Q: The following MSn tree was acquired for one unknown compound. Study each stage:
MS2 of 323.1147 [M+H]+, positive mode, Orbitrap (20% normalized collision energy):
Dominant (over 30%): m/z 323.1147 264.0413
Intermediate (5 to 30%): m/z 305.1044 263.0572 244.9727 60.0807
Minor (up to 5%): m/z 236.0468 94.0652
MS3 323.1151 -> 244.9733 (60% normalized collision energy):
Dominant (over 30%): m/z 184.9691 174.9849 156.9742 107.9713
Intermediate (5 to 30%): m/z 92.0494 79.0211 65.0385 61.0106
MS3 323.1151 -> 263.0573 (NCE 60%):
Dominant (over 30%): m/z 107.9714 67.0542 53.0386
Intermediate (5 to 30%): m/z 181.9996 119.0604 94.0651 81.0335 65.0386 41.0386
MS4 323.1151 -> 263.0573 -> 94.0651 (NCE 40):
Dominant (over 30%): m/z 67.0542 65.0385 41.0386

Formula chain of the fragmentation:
C12H18F3N4OS+ -(C3H8O)-> C9H10F3N4S+ -(C3H2F3N3S)-> C6H8N+
1. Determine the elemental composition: C12H17F3N4OS
2. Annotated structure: N(CCC)C(=O)C1CCCN(c2nc(C(F)(F)F)ns2)C1
